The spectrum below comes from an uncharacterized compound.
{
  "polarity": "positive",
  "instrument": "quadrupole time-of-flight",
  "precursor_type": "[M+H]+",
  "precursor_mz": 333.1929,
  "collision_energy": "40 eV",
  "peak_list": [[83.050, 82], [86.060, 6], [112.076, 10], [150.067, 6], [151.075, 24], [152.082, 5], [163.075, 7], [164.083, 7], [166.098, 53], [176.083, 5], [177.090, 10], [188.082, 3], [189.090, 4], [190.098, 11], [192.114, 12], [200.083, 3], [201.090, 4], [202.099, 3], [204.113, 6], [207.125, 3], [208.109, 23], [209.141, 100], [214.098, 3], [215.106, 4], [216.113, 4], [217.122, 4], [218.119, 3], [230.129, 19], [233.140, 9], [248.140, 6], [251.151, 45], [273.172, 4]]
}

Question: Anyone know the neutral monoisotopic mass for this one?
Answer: 332.1848
Question: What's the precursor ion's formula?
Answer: C17H25N4O3+
Question: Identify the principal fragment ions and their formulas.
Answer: 209.141 C10H17N4O+, 166.098 C8H12N3O+, 83.050 C5H7O+
Question: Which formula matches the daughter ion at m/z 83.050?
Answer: C5H7O+
Question: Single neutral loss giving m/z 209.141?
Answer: C7H8O2
Question: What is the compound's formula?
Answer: C17H24N4O3
Question: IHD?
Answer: 8
Question: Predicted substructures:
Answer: amide; methoxy; aniline nitrogen; pyridine; piperazine
Question: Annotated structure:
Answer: C1CN(C(C)=O)CCN1c1nc(OC)ccc1NC(=O)C1CC1C
